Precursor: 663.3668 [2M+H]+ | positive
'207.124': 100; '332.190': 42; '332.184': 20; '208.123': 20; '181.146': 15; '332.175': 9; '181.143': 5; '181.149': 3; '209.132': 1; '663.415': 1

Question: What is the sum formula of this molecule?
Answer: C17H22FN5O
Question: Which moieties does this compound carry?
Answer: urea; benzene ring; aryl fluoride
Question: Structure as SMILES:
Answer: O=C(NCCc1nnc2n1CCCCC2)NCc1ccc(F)cc1
Question: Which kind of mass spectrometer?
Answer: Bruker timsTOF Pro 2
Question: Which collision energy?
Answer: 40 eV
Question: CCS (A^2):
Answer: 245.4
